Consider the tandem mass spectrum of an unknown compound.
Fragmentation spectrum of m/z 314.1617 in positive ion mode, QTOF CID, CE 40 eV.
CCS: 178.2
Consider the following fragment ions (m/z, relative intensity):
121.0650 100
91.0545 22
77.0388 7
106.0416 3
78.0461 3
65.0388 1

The [M+H]+ assignment implies a neutral mass of 314.1617 - 1.0073 = 313.1544 Da.
Mass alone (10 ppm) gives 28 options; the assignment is C16H19N5O2, error +1.8 ppm, RDBE 10.
Can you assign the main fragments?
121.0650 C8H9O+, loss of C8H11N5O
91.0545 C7H7+, loss of C9H13N5O2; benzyl/tropylium
77.0388 C6H5+, loss of C10H15N5O2; phenyl
The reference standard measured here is 3-[4-cyano-1-(propan-2-yl)-1H-pyrazol-3-yl]-1-[(3-methoxyphenyl)methyl]urea, C16H19N5O2, COc1cccc(CNC(=O)Nc2nn(C(C)C)cc2C#N)c1.
